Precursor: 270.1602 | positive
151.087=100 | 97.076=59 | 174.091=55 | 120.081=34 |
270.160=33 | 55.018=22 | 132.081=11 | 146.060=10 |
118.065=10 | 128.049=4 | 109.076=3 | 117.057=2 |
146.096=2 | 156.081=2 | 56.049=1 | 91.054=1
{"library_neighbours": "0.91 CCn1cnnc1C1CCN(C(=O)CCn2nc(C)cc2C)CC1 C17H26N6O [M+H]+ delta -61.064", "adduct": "[M+H]+", "neutral_mass": "269.1528", "candidate_formulas": "C16H19N3O (+0.4 ppm), C8H21ClFN7 (-0.7 ppm), C8H23N5O3S (+2.8 ppm), C13H20FN3O2 (-3.8 ppm)", "formula": "C16H19N3O", "fragments": "174.091 C11H12NO+, 151.087 C8H11N2O+, 97.076 C5H9N2+", "smiles": "n1c(C)cc(C)n1CCC(=O)N1CCc2ccccc21", "instrument": "Orbitrap ID-X", "collision_energy": "NCE 15/20/30/60 merged"}
